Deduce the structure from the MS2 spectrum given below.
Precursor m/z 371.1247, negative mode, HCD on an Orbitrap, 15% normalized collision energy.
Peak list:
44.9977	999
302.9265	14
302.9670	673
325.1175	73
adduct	[M+HCOO]-
formula	C18H18N2O4
smiles	COc1ccc(CNC(=O)NCc2ccc(-c3ccco3)o2)cc1
